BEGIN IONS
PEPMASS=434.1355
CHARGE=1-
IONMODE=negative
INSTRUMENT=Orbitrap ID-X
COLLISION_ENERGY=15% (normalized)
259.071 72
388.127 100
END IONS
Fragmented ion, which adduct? [M+HCOO]-
Predicted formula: C22H19N3O4
Fragmentation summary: 259.071 C13H11N2O4-
Any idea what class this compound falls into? Organic acids and derivatives / Carboxylic acids and derivatives
Inferred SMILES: COC(=O)C(Cc1c[nH]c2ccccc12)NC(=O)c1cc(=O)[nH]c2ccccc12
